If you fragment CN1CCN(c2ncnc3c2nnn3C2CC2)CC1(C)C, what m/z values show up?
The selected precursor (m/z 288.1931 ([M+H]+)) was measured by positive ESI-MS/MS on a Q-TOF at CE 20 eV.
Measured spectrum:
288.1941:999[C14H22N7+] 257.1518:673[C13H17N6+] 231.1361:339[C11H15N6+] 203.1048:282[C9H11N6+] 175.0985:21
Collision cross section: 171.9
